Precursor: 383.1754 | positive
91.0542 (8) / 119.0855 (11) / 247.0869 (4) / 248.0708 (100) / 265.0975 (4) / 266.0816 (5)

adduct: [M+H]+
formula: C25H22N2O2
precursor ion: C25H23N2O2+
class: Quinolines and derivatives
smiles: c1ccc2nc(-c3ccccc3)c(O)c(C(=O)NC(CC)c3ccccc3)c2c1
instrument: Orbitrap ID-X
collision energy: NCE 30
